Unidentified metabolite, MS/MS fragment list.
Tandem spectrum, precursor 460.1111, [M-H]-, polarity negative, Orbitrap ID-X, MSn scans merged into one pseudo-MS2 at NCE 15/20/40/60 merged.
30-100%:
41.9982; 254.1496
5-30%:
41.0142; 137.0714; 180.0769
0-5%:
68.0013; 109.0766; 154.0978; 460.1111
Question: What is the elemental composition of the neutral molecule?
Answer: C19H25ClFN3O5S
Question: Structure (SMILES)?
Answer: CCC(C)C(NC(=O)OC(C)(C)C)c1nnc(S(=O)(=O)Cc2c(F)cccc2Cl)o1
